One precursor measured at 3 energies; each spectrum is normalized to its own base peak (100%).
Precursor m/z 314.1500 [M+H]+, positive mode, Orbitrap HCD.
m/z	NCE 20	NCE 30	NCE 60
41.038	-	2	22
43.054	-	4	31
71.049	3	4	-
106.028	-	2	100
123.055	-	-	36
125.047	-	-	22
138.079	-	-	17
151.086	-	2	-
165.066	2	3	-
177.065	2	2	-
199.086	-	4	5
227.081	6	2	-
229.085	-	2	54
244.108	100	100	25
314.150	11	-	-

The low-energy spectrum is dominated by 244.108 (C13H14N3O2+), the high-energy spectrum by 106.028 (C6H4NO+).
{"formula": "C17H19N3O3", "smiles": "COc1cc(NC(=O)c2cccnc2)ccc1NC(=O)C(C)C"}
